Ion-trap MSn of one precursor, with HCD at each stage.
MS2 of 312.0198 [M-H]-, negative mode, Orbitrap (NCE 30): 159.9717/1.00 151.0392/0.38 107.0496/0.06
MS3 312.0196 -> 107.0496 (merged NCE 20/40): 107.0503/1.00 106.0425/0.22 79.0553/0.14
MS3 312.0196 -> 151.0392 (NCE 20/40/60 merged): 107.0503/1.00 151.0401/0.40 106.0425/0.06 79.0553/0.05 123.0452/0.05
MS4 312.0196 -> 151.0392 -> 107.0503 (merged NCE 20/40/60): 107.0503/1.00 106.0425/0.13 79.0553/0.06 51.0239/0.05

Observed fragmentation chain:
C14H12Cl2NO3- -(C7H5Cl2NO2)-> C7H7O-
C14H12Cl2NO3- -(C6H5Cl2N)-> C8H7O3- -(CO2)-> C7H7O-
What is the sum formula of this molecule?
C14H13Cl2NO3
What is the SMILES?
C1(C(=O)O)CC=CCC1C(=O)Nc1cc(Cl)ccc1Cl
Which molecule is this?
6-[(2,5-dichlorophenyl)carbamoyl]cyclohex-3-ene-1-carboxylic acid
